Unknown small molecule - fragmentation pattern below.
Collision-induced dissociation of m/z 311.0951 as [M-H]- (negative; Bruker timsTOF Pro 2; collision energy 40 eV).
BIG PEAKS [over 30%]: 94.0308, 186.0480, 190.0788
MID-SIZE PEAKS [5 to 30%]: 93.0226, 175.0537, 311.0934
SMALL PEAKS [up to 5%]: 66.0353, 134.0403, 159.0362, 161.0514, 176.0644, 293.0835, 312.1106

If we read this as [M-H]-, the neutral should be 311.0951 + 1.0073 = 312.1024 Da.
49 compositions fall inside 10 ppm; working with C16H13FN4O2 (+0.4 ppm; RDBE 12).
Candidate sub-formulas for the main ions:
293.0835 C16H10FN4O-, loss of water (H2O)
190.0788 C10H9FN3-, loss of C6H3NO2
186.0480 C10H5FN3-, loss of C6H7NO2
161.0514 C9H6FN2-, loss of C7H6N2O2
66.0353 C4H4N-, loss of C12H8FN3O2
Each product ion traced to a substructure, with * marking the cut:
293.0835 *c1cccnc1C(=O)Nc1c(-c2ccc(F)cc2)ncn1C
190.0788 *Nc1c(-c2ccc(F)cc2)ncn1C
161.0514 *c1c(-c2ccc(F)cc2)ncn1*
Formula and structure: C16H13FN4O2; Cn1cnc(-c2ccc(F)cc2)c1NC(=O)c1ncccc1O
